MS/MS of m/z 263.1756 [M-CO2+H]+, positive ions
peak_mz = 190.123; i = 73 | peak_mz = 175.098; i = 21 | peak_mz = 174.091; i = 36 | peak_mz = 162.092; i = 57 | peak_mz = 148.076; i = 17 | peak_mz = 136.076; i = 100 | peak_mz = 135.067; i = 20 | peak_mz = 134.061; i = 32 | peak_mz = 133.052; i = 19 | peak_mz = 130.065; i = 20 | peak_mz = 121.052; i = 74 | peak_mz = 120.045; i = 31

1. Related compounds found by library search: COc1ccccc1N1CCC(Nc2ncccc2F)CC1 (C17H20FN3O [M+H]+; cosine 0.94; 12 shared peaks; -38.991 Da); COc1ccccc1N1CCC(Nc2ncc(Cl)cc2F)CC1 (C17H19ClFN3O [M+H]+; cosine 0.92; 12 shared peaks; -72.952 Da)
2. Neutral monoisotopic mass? 306.1580
3. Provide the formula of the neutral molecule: C16H22N2O4
4. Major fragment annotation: 190.123 C12H16NO+, 175.098 C11H13NO+, 174.091 C11H12NO+, 162.092 C10H12NO+, 136.076 C8H10NO+, 134.061 C8H8NO+, 121.052 C7H7NO+, 120.045 C7H6NO+
5. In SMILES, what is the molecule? COc1ccccc1N1CCC(NC(=O)C(C)C(=O)O)CC1
6. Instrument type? Bruker timsTOF Pro 2
7. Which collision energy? 40 eV
8. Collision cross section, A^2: 159.7
